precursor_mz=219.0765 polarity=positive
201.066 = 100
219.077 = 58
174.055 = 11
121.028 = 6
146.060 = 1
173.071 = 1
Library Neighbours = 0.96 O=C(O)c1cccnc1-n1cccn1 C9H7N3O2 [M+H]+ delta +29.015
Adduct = [M+H]+
Candidate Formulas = C11H10N2O3 (+0.4 ppm), C8H14ClF3O (+3.2 ppm), C6H13F3N2OS (-3.9 ppm), C7H14F3O2P (+4.0 ppm), C8H11FN2O4 (-4.9 ppm); 7 CHNOPSFCl formulas within 5 ppm
Formula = C11H10N2O3
Fragments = 201.066 C11H9N2O2+; 121.028 C7H5O2+
Smiles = Cn1cc(Oc2ccccc2C(=O)O)cn1
Instrument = Orbitrap ID-X
Collision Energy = NCE 20%
